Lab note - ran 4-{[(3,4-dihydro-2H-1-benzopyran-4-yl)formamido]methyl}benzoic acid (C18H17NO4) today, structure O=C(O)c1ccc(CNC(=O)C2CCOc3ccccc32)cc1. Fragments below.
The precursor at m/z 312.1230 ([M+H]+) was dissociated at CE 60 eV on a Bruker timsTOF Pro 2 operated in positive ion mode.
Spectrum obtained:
Major (> 30 %): m/z 105.070 [C8H9+] / 107.049 [C7H7O+]
Moderate (5–30 %): m/z 77.039 [C6H5+] / 79.054 [C6H7+] / 103.055 [C8H7+] / 133.066 [C9H9O+] / 135.045 [C8H7O2+]
Minor (≤ 5 %): m/z 89.039 [C7H5+]
